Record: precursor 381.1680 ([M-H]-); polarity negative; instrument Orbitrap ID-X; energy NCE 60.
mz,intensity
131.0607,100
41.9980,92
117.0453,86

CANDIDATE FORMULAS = C19H22N6O3 (-0.2 ppm), C14H23ClN10O (+2.1 ppm), C17H32FO4PS (+2.6 ppm), C24H27FOS (-3.6 ppm), C18H26F4O4 (-3.8 ppm); 41 CHNOPSFCl formulas within 5 ppm
FORMULA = C19H22N6O3
SMILES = Cn1c(N2CCC(NC(=O)Cn3cnc4ccccc43)C2)cc(=O)n(C)c1=O
